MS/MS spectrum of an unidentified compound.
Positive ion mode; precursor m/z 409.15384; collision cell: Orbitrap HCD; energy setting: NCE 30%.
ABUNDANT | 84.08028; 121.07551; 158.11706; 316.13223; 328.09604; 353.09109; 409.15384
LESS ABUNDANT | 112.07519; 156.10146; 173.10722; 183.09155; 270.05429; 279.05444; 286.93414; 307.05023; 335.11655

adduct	[M+H]+
formula	C18H24N4O5S
smiles	CCCCn1c(=O)[nH]c2c(C(=O)N3CCC(C(=O)OCC)CC3)snc2c1=O
